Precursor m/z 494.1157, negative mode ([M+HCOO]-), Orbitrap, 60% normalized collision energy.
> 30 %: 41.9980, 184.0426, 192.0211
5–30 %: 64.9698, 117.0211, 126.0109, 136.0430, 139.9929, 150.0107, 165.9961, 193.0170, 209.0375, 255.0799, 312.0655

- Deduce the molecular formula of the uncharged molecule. C21H24ClN3O4S
- Proposed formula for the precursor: C22H25ClN3O6S-
- Product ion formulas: 193.0170 C9H6ClN2O-; 165.9961 C7H4NO2S-; 64.9698 HO2S-; 41.9980 CNO-
- Diagnostic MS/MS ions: 41.9980 = cyanate
- What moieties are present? amide, lactam, sulfonamide, benzene ring, aryl chloride
- SMILES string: CCN(CC)S(=O)(=O)c1ccc(C(=O)NC2CC(=O)N(c3ccc(Cl)cc3)C2)cc1
